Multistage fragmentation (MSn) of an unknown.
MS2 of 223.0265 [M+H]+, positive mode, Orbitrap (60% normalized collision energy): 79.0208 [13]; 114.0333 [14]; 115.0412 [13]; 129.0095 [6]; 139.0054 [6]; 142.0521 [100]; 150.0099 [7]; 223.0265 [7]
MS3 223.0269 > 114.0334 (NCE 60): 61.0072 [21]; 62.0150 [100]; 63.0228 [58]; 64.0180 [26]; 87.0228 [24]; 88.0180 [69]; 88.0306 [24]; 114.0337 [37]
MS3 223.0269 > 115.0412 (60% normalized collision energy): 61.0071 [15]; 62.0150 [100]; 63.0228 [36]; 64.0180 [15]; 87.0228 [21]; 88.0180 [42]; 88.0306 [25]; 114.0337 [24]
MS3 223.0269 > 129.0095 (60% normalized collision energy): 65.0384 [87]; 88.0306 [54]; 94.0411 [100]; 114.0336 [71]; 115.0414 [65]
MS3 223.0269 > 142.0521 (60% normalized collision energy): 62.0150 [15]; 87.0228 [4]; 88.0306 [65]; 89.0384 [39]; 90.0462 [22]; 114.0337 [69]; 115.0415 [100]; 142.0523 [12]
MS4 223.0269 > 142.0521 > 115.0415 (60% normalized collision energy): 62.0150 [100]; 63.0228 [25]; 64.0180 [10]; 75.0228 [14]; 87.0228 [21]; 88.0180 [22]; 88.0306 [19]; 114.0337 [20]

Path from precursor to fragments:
C10H8ClN2O2+ -(CH2ClO2)-> C9H6N2+ -(CHN)-> C8H5N+
{"formula": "C10H7ClN2O2", "smiles": "O=C(O)c1ccn(-c2ccc(Cl)cc2)n1"}
